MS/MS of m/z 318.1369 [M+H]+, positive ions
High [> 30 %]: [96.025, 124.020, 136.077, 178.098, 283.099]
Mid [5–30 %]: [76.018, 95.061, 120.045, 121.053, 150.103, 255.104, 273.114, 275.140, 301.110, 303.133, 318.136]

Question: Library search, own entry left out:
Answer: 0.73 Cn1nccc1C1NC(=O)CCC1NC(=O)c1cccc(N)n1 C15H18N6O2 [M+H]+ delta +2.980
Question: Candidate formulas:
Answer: C14H23NO5S (-0.2 ppm), C9H24ClN5O3S (+2.5 ppm), C15H16FN5O2 (+2.6 ppm), C11H21F2NO7 (+3.2 ppm); 42 CHNOPSFCl formulas within 10 ppm
Question: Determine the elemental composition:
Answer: C15H16FN5O2
Question: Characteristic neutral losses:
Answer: H3N (ammonia) to 301.110, CH3NO (formamide (or NH3 + CO)) to 273.114
Question: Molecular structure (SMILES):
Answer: C1CC(NC(=O)c2ccc(F)cn2)C(c2ccnn2C)NC1=O
Question: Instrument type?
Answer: Bruker timsTOF Pro 2
Question: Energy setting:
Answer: stepped 20/40/60 eV
Question: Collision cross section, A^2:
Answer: 174.9
